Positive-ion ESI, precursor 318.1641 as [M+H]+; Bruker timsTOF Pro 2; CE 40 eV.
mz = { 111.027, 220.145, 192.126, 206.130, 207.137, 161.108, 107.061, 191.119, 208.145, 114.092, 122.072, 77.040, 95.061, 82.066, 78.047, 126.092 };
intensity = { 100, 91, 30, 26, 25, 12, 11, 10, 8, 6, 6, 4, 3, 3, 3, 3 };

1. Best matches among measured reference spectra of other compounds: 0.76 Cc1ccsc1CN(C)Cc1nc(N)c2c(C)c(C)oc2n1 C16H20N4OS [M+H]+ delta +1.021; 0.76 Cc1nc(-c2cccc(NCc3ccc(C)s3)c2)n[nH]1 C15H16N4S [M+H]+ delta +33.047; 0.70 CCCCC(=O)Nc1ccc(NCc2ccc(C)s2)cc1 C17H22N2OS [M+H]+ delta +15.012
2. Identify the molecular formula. C17H23N3OS
3. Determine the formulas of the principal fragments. 220.145 C12H18N3O+, 192.126 C11H16N2O+, 111.027 C6H7S+
4. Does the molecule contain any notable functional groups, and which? alcohol; pyridine; piperidine; thiophene
5. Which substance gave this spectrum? [1-(6-{[(5-methylthiophen-2-yl)methyl]amino}pyridin-3-yl)piperidin-4-yl]methanol
6. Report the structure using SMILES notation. Cc1ccc(CNc2ccc(N3CCC(CO)CC3)cn2)s1
